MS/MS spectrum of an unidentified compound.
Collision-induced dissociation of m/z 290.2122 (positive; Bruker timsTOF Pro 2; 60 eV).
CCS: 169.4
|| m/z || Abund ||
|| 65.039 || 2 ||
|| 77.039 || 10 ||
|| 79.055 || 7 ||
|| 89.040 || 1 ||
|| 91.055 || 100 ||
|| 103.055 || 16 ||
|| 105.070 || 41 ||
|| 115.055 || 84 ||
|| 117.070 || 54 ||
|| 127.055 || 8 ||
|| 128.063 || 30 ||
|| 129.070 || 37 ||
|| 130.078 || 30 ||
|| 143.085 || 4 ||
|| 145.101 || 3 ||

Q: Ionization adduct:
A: [M+H]+
Q: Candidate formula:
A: C18H27NO2
Q: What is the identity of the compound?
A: (4-{[(3-methyl-3-phenylcyclobutyl)amino]methyl}oxan-4-yl)methanol
Q: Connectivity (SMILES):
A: CC1(c2ccccc2)CC(NCC2(CO)CCOCC2)C1
